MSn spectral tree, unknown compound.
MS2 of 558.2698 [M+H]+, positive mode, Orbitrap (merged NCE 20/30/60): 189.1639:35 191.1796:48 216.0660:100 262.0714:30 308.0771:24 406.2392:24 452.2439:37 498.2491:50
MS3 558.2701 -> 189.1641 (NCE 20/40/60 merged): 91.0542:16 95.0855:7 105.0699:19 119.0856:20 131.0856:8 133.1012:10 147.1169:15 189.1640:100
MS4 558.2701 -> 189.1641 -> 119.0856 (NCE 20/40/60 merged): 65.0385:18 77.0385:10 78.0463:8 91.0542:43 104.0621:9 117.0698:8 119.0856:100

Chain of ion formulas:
C30H40NO9+ -(C16H19NO9)-> C14H21+ -(C5H10)-> C9H11+
What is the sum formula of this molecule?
C30H39NO9
In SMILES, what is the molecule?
CC(=O)OC1CCC2(C)C(CCC(C)C23Cc2c(O)cc4c(c2O3)CN(C(CCC(=O)O)C(=O)O)C4=O)C1(C)C
